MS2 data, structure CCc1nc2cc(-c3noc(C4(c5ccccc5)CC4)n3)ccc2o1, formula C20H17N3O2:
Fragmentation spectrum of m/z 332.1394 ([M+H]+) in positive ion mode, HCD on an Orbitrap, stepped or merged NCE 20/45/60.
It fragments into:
91.0539;4 (C7H7+), 115.0539;14 (C9H7+), 117.0695;39 (C9H9+), 145.0642;7, 158.0471;2 (C9H6N2O+), 173.0707;43 (C10H9N2O+), 174.0421;4, 188.0815;7 (C10H10N3O+), 189.0656;34, 332.1390;100 (C20H18N3O2+)
